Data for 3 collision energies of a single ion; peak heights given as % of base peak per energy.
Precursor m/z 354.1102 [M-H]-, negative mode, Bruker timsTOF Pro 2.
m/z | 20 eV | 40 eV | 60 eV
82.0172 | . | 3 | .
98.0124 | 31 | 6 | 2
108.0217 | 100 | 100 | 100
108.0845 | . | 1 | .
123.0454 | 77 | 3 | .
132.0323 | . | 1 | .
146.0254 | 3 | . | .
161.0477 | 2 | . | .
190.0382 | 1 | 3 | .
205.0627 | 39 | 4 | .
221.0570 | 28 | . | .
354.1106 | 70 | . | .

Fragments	123.0454 C7H7O2-, 108.0217 C4H2N3O-
Formula	C18H17N3O5
Smiles	COc1ccc(OCC(=O)Nc2nonc2-c2ccc(OC)cc2)cc1
